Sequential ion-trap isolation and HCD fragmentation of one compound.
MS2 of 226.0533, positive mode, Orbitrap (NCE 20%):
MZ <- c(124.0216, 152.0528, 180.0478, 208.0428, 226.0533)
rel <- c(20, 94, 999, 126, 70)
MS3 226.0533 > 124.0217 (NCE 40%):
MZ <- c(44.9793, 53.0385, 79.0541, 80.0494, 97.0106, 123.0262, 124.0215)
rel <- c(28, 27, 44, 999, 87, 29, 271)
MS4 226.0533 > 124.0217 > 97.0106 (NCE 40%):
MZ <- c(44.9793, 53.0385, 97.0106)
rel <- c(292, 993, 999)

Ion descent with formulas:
C10H12NO3S+ -(C4H6O3)-> C6H6NS+ -(CHN)-> C5H5S+
ADDUCT: [M+H]+
FORMULA: C10H11NO3S
SMILES: C1CCc2sccc2N(CC(=O)O)C1=O
